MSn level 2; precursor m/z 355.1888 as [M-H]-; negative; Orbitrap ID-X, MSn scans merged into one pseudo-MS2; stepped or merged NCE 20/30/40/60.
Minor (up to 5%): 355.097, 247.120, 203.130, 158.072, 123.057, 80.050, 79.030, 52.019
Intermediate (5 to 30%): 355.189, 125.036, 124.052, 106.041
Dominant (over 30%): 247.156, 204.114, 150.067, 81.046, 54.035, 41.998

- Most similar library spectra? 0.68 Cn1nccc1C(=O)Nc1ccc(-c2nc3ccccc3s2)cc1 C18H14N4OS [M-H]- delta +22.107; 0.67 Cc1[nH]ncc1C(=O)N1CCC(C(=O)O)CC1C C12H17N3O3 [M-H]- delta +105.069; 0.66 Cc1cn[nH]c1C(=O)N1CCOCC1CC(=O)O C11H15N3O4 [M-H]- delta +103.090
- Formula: C18H24N6O2
- Annotate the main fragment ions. 247.156 C13H19N4O-, 204.114 C11H14N3O-, 81.046 C4H5N2-
- What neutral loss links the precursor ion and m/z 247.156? C5H4N2O
- Notes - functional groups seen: amide, piperazine, pyrazole
- Elucidated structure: Cc1cn[nH]c1C(=O)N1CCN(C(=O)c2[nH]ncc2C)C2CCCCC21
